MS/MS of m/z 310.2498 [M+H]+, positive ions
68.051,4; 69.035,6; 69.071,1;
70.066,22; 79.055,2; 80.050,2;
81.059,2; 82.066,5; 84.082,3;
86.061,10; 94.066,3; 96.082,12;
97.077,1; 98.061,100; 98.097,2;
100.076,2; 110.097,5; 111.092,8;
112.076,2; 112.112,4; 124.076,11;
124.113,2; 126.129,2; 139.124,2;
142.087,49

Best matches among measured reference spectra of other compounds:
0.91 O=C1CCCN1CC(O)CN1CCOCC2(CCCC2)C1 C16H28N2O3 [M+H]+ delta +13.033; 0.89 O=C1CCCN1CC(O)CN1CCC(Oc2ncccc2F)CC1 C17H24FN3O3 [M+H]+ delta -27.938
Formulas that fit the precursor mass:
C10H31N9S (+0.7 ppm), C17H31N3O2 (+2.9 ppm), C12H32ClN7 (+5.7 ppm), C10H28FN9O (+7.9 ppm), C12H29F2N7 (-8.8 ppm); 6 CHNOPSFCl formulas within 10 ppm
Give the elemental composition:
C17H31N3O2
Structurally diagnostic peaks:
70.066 = pyrrolinium (proline/pyrrolidine immonium)
Groups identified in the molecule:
lactam, alcohol, tertiary amine
Compound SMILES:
O=C1CCCN1CC(O)CN1CCCN(C2CCCC2)CC1
Instrument:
Bruker timsTOF Pro 2
CE:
60 eV
Collision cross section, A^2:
171.1
